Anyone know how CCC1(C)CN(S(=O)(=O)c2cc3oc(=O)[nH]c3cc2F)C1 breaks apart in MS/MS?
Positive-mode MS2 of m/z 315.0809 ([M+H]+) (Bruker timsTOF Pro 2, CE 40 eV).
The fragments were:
30-100%: 152.015 [C7H3FNO2+] 168.010 124.020 [C6H3FNO+]
5-30%: 215.977 [C7H3FNO4S+] 96.025
0-5%: 98.005 100.112 [C6H14N+] 109.009
Collision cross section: 168.4
